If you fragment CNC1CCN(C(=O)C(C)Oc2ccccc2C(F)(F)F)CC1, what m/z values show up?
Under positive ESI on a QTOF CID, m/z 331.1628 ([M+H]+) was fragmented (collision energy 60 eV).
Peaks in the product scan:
+++, > 30 %: 143.031 | ++, 5–30 %: 82.066	84.082	95.030	123.025	141.052	149.041 | +, ≤ 5 %: 145.027
